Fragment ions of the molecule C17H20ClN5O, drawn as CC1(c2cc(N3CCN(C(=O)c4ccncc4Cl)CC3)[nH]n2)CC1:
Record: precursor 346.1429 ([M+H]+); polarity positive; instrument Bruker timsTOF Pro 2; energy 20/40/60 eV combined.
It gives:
- STRONG [over 30%]: 346.1435 [C17H21ClN5O+]
- MEDIUM [5 to 30%]: 84.9849 / 111.9955 [C5H3ClN+] / 139.9903 [C6H3ClNO+] / 150.1030 [C8H12N3+] / 164.1185 [C9H14N3+]
- WEAK [up to 5%]: 76.0195 [C5H2N+] / 183.0324 [C8H8ClN2O+] / 191.1304 / 205.1452 [C11H17N4+] / 209.0480 [C10H10ClN2O+] / 267.1245 [C15H15N4O+] / 303.1002 [C15H16ClN4O+]
CCS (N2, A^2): 185.3
